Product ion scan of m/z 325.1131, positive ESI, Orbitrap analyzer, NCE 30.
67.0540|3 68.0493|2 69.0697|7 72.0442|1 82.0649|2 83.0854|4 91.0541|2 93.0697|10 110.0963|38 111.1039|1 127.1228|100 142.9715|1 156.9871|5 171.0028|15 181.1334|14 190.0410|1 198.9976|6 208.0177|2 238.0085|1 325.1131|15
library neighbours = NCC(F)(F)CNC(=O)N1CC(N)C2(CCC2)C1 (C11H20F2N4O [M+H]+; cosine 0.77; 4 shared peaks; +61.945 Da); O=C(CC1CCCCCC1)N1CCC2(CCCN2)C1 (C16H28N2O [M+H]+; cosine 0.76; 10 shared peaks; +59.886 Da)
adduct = [M+H]+
formula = C16H21ClN2OS
fragments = 171.0028 C8H8ClS+; 127.1228 C7H15N2+; 110.0963 C7H12N+
smiles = S(CCC(=O)NN=C1CCCCCC1)c1ccc(Cl)cc1
name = 3-[(4-chlorophenyl)sulfanyl]-N'-cycloheptylidenepropanohydrazide
